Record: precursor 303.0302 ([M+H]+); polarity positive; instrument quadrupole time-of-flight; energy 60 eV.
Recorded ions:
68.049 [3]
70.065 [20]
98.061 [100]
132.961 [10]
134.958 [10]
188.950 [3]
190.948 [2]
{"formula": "C12H12Cl2N2O3", "smiles": "CN1CC(NC(=O)c2cc(Cl)cc(Cl)c2O)CC1=O"}
